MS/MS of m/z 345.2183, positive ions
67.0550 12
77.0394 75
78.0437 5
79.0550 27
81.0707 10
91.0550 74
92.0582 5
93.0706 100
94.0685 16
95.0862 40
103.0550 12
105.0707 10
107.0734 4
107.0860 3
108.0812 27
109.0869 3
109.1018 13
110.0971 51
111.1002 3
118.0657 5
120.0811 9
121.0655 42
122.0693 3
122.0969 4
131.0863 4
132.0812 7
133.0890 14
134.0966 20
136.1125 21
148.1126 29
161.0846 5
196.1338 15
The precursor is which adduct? [M+H]+. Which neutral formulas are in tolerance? C20H28N2O3 (+3.0 ppm), C18H30F2N2S (+3.6 ppm), C15H29ClN6O (+5.5 ppm), C15H28F4N2O2 (+6.8 ppm); 26 CHNOPSFCl formulas within 10 ppm. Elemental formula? C20H28N2O3. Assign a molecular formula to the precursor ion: C20H29N2O3+. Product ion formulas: 148.1126 C10H14N+; 121.0655 C8H9O+; 110.0971 C7H12N+; 95.0862 C7H11+; 93.0706 C7H9+; 91.0550 C7H7+; 79.0550 C6H7+; 77.0394 C6H5+. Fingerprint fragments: 77.0394 = phenyl. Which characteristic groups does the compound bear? ester, amide, methoxy, tertiary amine, benzene ring. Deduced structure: COC(=O)C1N(C(C)C(=O)Nc2c(C)cccc2C)CC12CCCC2. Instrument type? Bruker timsTOF Pro 2. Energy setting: 60 eV. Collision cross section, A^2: 184.2.
